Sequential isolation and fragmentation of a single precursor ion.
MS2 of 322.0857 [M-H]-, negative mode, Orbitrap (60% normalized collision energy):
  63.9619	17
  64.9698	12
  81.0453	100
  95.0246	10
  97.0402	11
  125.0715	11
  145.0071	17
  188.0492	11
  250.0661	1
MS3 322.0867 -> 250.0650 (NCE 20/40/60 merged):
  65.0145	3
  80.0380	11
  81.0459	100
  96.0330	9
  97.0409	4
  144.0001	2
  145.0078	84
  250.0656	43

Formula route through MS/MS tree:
C14H16N3O4S- -(C3H4O2)-> C11H12N3O2S-
{"formula": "C14H17N3O4S", "smiles": "CCn1cc(S(=O)(=O)NCc2ccc(C(=O)O)cc2)nc1C"}
